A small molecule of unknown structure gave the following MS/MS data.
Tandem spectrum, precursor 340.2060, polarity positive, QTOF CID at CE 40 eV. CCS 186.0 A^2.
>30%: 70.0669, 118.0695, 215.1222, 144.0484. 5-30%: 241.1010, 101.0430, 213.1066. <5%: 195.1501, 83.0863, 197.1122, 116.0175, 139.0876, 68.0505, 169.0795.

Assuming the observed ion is [M+H]+, M is 340.2060 - 1.0073 = 339.1987 Da.
Mass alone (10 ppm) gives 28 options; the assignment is C17H29N3O2S, error +2.0 ppm, RDBE 5.
Formulas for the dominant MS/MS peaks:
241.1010 C11H17N2O2S+, loss of C6H13N
215.1222 C10H19N2OS+, loss of C7H11NO
144.0484 C6H10NOS+, loss of C11H20N2O
118.0695 C5H12NS+, loss of C12H18N2O2
70.0669 C4H8N+, loss of C13H22N2O2S; pyrrolinium (proline/pyrrolidine immonium)
Fragments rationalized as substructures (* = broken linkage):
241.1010 *C(=O)N1CCCC1C(=O)N1CCCSCC1
215.1222 *N1CCCC1C(=O)N1CCCSCC1
144.0484 *C(=O)N1CCCSCC1
118.0695 *N1CCCSCC1
Answer: C17H29N3O2S, O=C(C1CCCN1C(=O)NC1CCCCC1)N1CCCSCC1
